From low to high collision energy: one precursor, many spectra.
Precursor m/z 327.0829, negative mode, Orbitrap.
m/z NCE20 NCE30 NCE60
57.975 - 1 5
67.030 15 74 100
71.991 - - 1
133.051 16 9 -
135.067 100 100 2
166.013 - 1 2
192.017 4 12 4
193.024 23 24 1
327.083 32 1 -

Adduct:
[M-H]-
What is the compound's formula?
C15H13FN6S
Putative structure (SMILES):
Fc1ccc(-c2cn3nc(NCCn4ccnc4)sc3n2)cc1
